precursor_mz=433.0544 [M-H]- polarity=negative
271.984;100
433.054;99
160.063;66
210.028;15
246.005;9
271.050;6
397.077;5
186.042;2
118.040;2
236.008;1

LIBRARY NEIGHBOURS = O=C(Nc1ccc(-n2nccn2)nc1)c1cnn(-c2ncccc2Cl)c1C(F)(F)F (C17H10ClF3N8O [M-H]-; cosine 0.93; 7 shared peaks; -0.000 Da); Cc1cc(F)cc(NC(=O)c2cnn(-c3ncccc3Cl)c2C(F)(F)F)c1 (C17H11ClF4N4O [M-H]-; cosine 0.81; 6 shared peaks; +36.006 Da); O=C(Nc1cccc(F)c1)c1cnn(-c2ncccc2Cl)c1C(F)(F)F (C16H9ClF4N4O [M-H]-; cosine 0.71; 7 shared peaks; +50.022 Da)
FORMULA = C17H10ClF3N8O
FRAGMENTS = 397.077 C17H8F3N8O-, 271.984 C10H2ClF3N3O-, 246.005 C9H4ClF3N3-, 210.028 C9H3F3N3-, 160.063 C7H6N5-
SMILES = O=C(Nc1ccc(-n2cncn2)nc1)c1cnn(-c2ncccc2Cl)c1C(F)(F)F
INSTRUMENT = Bruker timsTOF Pro 2
COLLISION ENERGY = 20 eV
CCS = 197.3
